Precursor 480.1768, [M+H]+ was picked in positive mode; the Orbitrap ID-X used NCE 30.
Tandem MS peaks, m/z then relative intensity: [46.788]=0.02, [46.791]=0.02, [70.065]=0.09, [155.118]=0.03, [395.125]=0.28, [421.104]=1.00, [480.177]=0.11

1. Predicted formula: C23H25ClF3N5O
2. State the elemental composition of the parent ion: C23H26ClF3N5O+
3. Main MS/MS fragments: 421.104 C20H17ClF3N4O+, 395.125 C19H19ClF3N4+, 70.065 C4H8N+
4. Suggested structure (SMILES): CC(C)NC(=O)N1CCC(N=C2Nc3cc(F)ccc3N(CC(F)F)c3ccc(Cl)cc32)C1
5. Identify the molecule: NVS-PAK1-1
